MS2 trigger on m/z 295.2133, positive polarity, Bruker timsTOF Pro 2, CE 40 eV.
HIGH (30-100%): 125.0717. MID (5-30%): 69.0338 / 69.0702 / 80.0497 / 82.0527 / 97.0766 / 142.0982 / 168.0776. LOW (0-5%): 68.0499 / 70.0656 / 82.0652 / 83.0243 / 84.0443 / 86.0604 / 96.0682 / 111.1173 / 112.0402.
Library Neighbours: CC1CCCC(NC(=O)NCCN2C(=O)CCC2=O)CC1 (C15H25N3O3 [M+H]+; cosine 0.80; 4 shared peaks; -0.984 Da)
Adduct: [M+H]+
Neutral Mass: 294.2056
Formula: C15H26N4O2
Rdbe: 5
Smiles: CCC1(CNC(=O)NCCCc2nc(C)no2)CCCC1
